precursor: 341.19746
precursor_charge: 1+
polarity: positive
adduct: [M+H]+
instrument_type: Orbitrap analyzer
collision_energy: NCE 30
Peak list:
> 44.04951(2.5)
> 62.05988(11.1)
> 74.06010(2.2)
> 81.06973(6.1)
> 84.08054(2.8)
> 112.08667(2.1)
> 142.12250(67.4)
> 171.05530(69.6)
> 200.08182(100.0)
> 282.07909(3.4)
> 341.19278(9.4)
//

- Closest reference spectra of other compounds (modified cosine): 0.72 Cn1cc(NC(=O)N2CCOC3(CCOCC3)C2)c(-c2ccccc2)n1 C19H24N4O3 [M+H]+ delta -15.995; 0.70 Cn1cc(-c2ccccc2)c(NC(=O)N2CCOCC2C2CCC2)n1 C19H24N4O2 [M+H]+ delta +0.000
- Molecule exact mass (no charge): 340.1899
- Best-fit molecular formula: C19H24N4O2
- Formula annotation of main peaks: 200.08182 C11H10N3O+; 171.05530 C10H7N2O+; 142.12250 C8H16NO+; 81.06973 C6H9+
- Present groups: urea; benzene ring; morpholine; pyrazole
- What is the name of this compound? N-(1-methyl-3-phenyl-1H-pyrazol-4-yl)-6-oxa-9-azaspiro[4.5]decane-9-carboxamide
- What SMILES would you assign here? Cn1cc(NC(=O)N2CCOC3(CCCC3)C2)c(-c2ccccc2)n1
